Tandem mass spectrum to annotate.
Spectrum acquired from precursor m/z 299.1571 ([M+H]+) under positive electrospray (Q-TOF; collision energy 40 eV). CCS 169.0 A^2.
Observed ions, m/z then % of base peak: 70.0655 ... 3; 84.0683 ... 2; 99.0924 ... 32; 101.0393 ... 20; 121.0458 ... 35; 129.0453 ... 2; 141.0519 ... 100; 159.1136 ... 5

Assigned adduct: [M+H]+. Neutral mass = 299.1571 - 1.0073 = 298.1498 Da.
24 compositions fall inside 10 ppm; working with C15H20F2N2O2 (+1.8 ppm; RDBE 6).
Fragment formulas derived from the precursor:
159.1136 C7H15N2O2+, loss of C8H6F2
141.0519 C8H7F2+, loss of C7H14N2O2
99.0924 C5H11N2+, loss of C10H10F2O2
Answer: C15H20F2N2O2, CC(c1ccc(F)cc1F)N1CCN(CCC(=O)O)CC1
